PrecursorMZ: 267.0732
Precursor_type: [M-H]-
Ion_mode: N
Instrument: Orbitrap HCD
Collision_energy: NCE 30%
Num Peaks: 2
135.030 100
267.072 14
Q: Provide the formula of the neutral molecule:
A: C10H12N4O5
Q: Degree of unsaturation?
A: 7
Q: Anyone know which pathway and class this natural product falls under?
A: Carbohydrates / Nucleosides / Purine nucleos(t)ides
Q: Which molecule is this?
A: inosine
Q: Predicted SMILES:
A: O=c1nc[nH]c2c1ncn2C1OC(CO)C(O)C1O
